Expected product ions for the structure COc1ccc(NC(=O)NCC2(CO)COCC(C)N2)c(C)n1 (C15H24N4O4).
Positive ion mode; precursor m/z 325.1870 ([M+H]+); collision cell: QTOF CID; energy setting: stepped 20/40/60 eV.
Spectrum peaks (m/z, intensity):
88.0760(5) | 96.0812(2) | 114.0921(14) | 124.0636(3) | 126.0922(28) | 137.0714(4) | 139.0874(13) | 143.1188(4) | 144.1028(41) | 150.0427(5) | 161.1291(46) | 165.0667(25) | 169.0979(6) | 170.0821(3) | 182.0933(4) | 187.1084(27) | 307.1776(9) | 325.1877(100)
